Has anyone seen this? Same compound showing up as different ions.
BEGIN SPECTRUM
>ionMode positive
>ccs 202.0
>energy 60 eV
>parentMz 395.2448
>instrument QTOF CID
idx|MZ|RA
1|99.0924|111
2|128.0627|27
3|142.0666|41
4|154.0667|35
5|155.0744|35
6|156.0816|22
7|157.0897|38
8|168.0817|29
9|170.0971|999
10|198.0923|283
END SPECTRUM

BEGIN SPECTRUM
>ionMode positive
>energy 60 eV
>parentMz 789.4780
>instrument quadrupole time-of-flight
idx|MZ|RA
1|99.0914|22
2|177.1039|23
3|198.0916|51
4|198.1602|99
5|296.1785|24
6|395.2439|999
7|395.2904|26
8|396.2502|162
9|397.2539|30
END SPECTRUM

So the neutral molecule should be 394.2375 from 395.2448 as [M+H]+; 394.2354 from 789.4780 as [2M+H]+.
1. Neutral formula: C23H30N4O2
2. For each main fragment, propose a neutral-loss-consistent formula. from the [2M+H]+ precursor, 395.2439 C23H31N4O2+; 198.1602 C10H20N3O+; 198.0916 C13H12NO+
3. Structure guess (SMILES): Cc1nc2ccccc2c(C)c1CC(=O)N1CCN(CC(=O)N2CCCC2)CC1
